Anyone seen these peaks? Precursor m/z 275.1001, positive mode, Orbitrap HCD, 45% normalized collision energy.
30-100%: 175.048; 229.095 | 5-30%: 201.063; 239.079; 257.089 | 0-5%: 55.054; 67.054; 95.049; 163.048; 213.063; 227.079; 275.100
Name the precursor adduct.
[M+H]+
Suggest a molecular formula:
C12H13F3N2O2
Suggested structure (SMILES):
O=C(O)C1CCN(c2ccc(C(F)(F)F)cn2)CC1
